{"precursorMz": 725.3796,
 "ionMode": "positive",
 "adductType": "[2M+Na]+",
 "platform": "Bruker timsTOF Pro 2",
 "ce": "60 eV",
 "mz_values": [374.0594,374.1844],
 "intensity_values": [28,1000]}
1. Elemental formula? C21H25N3O2
2. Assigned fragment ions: 374.1844 C21H25N3NaO2+
3. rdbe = 11
